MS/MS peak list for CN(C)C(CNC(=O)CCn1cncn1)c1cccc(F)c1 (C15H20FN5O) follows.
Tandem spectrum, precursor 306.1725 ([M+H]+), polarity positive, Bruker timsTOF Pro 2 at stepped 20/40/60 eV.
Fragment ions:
86.096 (39)
98.097 (999)
118.066 (81)
121.045 (34) C8H6F+
124.051 (52) C5H6N3O+
138.072 (642) C8H9FN+
192.083 (988) C11H11FNO+
197.165 (86)
236.140 (201)
261.116 (152) C13H14FN4O+
306.173 (107) C15H21FN5O+
